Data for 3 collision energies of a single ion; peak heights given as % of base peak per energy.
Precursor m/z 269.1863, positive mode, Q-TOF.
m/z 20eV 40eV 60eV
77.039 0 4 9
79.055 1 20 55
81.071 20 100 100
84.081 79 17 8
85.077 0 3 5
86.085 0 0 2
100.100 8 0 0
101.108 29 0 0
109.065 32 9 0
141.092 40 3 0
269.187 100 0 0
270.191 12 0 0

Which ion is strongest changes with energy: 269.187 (C14H25N2O3+) at the low end, 81.071 (C6H9+) at the high end.
1. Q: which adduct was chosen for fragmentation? [M+H]+
2. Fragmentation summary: 141.092 C8H13O2+, 109.065 C7H9O+, 101.108 C5H13N2+, 84.081 C5H10N+, 81.071 C6H9+, 79.055 C6H7+
3. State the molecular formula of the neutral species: C14H24N2O3
4. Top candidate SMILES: O(C)C(=O)C1CCC(C(=O)N2CC(N(C)C)C2)CC1
